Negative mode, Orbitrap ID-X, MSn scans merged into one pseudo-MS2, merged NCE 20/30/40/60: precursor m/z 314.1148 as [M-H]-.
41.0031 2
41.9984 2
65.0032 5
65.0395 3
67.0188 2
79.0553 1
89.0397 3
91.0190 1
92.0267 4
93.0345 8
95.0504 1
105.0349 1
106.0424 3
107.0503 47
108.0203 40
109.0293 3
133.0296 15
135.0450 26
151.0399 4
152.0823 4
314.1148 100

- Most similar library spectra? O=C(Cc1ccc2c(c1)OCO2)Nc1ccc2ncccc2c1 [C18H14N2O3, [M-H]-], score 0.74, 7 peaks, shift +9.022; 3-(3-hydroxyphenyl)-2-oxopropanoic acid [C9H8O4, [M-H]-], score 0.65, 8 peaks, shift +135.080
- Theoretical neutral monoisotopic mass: 315.1219
- what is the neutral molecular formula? C16H17N3O4
- Key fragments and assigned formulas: 135.0450 C8H7O2-; 108.0203 C4H2N3O-; 107.0503 C7H7O-
- Unsaturation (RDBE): 10
- Please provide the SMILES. O=C(Cc1ccc2c(c1)OCO2)Nc1cnn(C2CCOC2)c1
